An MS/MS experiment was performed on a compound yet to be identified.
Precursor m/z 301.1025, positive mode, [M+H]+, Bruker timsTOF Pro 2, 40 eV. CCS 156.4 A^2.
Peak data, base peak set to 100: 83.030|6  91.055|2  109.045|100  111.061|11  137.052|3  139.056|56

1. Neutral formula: C13H17FN2O3S
2. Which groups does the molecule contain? amide; methoxy; urea; thioether; benzene ring; aryl fluoride
3. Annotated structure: CCNC(=O)NC(=O)CSCc1cc(F)ccc1OC
